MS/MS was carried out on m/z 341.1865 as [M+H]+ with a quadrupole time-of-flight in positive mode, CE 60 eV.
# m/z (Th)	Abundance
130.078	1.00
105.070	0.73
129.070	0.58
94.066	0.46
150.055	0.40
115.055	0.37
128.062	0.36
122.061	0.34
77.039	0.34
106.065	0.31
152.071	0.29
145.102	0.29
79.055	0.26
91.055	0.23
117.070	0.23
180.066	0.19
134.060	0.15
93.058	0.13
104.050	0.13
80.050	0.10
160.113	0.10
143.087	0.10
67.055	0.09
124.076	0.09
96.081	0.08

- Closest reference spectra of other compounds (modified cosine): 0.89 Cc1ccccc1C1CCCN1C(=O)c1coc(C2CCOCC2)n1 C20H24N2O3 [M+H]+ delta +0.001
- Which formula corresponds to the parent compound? C20H24N2O3
- Fragment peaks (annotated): 130.078 C10H10+, 129.070 C10H9+, 105.070 C8H9+
- What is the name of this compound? 6,8-dimethyl-2-[2-(oxan-4-yl)-1,3-oxazole-4-carbonyl]-1,2,3,4-tetrahydroisoquinoline
- Predicted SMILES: Cc1cc(C)c2c(c1)CCN(C(=O)c1coc(C3CCOCC3)n1)C2
